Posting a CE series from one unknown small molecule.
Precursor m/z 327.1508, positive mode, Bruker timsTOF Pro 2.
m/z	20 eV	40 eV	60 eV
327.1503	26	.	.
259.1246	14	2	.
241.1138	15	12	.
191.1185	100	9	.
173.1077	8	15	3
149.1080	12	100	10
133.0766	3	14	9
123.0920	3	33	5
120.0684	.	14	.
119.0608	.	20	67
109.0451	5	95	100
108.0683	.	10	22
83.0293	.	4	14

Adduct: [M+H]+
Fragments: 259.1246 C15H16FN2O+; 241.1138 C15H14FN2+; 173.1077 C11H13N2+; 133.0766 C8H9N2+; 120.0684 C7H8N2+; 119.0608 C7H7N2+; 109.0451 C7H6F+; 108.0683 C6H8N2+
Formula: C19H19FN2O2
Smiles: CN1C(=O)CC(C)N(C(=O)Cc2ccccc2F)c2ccccc21
